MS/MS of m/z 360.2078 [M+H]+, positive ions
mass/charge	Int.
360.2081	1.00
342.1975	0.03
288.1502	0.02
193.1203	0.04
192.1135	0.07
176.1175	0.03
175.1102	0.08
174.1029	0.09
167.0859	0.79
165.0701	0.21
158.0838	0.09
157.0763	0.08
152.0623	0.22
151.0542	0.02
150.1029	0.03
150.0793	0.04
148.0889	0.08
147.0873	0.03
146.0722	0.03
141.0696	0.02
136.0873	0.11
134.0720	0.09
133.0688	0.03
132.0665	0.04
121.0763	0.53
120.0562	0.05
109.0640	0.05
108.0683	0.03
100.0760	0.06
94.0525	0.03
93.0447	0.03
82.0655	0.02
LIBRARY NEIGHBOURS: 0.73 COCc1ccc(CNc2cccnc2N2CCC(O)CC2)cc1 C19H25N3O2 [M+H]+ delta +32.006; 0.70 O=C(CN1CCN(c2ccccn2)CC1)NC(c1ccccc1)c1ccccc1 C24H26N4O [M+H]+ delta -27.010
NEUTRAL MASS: 359.1998
FORMULA: C23H25N3O
FRAGMENTS: 167.0859 C13H11+; 152.0623 C12H8+; 121.0763 C7H9N2+
SMILES: OC1CCN(c2ncccc2NCc2cccc(-c3ccccc3)c2)CC1
NAME: 1-{3-[({[1,1'-biphenyl]-3-yl}methyl)amino]pyridin-2-yl}piperidin-4-ol
INSTRUMENT: Bruker timsTOF Pro 2
COLLISION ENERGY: 20/40/60 eV combined
CCS: 195.1
